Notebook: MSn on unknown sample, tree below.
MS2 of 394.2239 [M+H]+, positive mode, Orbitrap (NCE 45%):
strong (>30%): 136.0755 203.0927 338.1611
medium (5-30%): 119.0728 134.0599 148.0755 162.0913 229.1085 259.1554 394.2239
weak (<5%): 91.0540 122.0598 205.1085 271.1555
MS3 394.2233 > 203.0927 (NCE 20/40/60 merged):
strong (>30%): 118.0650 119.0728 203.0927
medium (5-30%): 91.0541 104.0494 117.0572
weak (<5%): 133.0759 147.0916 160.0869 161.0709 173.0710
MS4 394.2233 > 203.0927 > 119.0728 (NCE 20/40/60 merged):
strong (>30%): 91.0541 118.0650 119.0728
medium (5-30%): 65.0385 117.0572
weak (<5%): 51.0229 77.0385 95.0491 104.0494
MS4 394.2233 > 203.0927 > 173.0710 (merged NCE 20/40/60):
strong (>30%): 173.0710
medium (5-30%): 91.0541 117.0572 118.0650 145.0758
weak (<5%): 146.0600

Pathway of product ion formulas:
C22H28N5O2+ -(C12H17NO)-> C10H11N4O+ -(C2H2N3O)-> C8H9N+
C22H28N5O2+ -(C12H17NO)-> C10H11N4O+ -(H2N2)-> C10H9N2O+
FORMULA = C22H27N5O2
SMILES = CCC(C)n1ncn(-c2ccc(N3CCN(c4ccc(O)cc4)CC3)cc2)c1=O
